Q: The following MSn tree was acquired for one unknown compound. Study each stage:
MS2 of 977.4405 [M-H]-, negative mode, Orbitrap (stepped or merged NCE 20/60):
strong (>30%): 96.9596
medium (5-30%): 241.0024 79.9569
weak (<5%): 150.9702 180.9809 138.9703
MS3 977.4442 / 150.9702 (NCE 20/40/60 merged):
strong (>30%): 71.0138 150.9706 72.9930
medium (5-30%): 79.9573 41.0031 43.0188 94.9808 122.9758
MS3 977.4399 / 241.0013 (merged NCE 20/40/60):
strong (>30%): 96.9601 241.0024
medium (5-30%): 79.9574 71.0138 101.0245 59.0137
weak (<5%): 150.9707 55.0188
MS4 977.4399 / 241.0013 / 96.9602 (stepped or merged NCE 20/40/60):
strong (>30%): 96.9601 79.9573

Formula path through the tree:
C46H73O20S-, minus C43H70O15 gives C3H3O5S-
C46H73O20S-, minus C40H64O12 gives C6H9O8S-, minus C6H8O4 gives HO4S-
Elemental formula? C46H74O20S
Annotated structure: CC(C)=CC1COC23CC4(CO2)C(CCC2C5(C)CCC(OC6OCC(O)C(OC7OC(COS(=O)(=O)O)C(O)C(O)C7O)C6OC6OC(CO)C(O)C6O)C(C)(C)C5CCC24C)C3C1(C)O
Known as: Bacopaside I
Organism(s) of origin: Bacopa monnieri, Bacopa crenata
